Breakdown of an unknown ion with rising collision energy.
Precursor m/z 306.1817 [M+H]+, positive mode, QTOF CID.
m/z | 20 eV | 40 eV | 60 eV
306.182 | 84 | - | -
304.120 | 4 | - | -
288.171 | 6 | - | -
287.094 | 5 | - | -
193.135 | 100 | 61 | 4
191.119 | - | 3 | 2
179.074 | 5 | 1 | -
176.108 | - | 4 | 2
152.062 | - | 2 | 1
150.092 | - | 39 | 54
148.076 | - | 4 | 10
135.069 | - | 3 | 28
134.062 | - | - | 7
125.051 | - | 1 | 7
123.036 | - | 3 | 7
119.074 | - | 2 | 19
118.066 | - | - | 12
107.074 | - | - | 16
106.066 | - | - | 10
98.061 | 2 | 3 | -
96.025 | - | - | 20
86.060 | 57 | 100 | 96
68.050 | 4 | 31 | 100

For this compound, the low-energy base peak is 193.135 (C11H17N2O+) and the high-energy base peak is 68.050 (C4H6N+).
{"formula": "C16H23N3O3", "smiles": "c1c(OC)cccc1N1CCN(C(=O)C2CC(O)CN2)CC1"}
